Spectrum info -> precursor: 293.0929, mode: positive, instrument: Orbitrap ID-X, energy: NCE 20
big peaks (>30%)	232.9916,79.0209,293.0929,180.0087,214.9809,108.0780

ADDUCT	[M+Na]+
FORMULA	C12H18N2O3S
PRECURSOR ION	C12H18N2NaO3S+
FRAGMENTS	108.0780 C5H11NNa+
SMILES	Cc1nc(C)c(C(=O)NC(C)(C(=O)O)C(C)C)s1
